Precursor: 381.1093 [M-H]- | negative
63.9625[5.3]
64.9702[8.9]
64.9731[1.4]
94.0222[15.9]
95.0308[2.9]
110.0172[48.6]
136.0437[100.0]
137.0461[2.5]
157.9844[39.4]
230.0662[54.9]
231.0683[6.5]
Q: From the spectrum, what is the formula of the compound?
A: C18H20F2N2O3S
Q: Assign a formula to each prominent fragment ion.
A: 157.9844 C6H3FO2S-, 136.0437 C4H10NO2S-, 94.0222 C6H3F-, 64.9702 HO2S-, 63.9625 O2S-
Q: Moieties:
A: amide; sulfonamide; benzene ring; aryl fluoride
Q: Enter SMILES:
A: C(C)N(CC)S(=O)(=O)c1ccc(F)c(C(=O)NCc2ccc(F)cc2)c1
Q: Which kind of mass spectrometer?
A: Bruker timsTOF Pro 2
Q: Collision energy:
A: 40 eV
Q: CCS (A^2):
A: 189.7
